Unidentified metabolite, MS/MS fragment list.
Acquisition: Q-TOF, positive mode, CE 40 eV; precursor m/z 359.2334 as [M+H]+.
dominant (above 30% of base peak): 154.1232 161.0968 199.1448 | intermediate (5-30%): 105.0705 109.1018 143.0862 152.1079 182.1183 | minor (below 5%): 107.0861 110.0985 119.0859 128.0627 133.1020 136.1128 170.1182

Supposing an [M+H]+ ion, M works out to 359.2334 - 1.0073 = 358.2261 Da.
Filtering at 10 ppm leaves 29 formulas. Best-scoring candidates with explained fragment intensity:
C14H30N8OS -0.6 ppm, 91%
C21H30N2O3 +1.3 ppm, 99%
C18H31FN2O4 -1.8 ppm, 81%
C15H31N6O2P +4.2 ppm, 94%
C14H27FN8O2 +5.6 ppm, 94%
Final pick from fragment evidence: C21H30N2O3, at +1.3 ppm, RDBE 8.
My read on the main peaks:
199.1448 C10H19N2O2+, loss of C11H12O
182.1183 C10H16NO2+, loss of C11H15NO
161.0968 C11H13O+, loss of C10H18N2O2
154.1232 C9H16NO+, loss of C12H15NO2
152.1079 C9H14NO+, loss of C12H17NO2
143.0862 C11H11+, loss of C10H20N2O3
105.0705 C8H9+, loss of C13H22N2O3
Substructure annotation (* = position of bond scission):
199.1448 *N1CCC(C2CCC(C(N)=O)O2)CC1
161.0968 *C(=O)CCCc1ccc(C)cc1
105.0705 *Cc1ccc(C)cc1
Assigned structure Cc1ccc(CCCC(=O)N2CCC(C3CCC(C(N)=O)O3)CC2)cc1; molecular formula C21H30N2O3.
